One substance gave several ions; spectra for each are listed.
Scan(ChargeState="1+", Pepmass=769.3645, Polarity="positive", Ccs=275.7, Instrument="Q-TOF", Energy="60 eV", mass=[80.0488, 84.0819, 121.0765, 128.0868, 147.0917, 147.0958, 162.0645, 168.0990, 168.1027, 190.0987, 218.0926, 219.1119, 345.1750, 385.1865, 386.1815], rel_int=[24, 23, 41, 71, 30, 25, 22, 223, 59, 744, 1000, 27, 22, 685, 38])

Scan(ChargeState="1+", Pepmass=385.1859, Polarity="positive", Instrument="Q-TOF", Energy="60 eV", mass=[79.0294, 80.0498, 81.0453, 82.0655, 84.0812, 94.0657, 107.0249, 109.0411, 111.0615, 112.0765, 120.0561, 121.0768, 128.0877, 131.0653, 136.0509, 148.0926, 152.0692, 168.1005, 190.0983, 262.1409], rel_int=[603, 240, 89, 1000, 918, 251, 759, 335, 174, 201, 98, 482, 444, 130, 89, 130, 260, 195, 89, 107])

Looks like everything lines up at 384.1786 from 769.3645 as [2M+H]+; 384.1786 from 385.1859 as [M+H]+ neutral.
formula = C18H23F3N4O2
fragments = from the [2M+H]+ precursor, 218.0926 C11H12N3O2+; 147.0917 C9H11N2+; 128.0868 C7H11FN+; 121.0765 C7H9N2+
smiles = Cc1nc(C#N)c(N2CCC(C(=O)N3CCC(C(F)(F)F)C3(C)C)CC2)o1
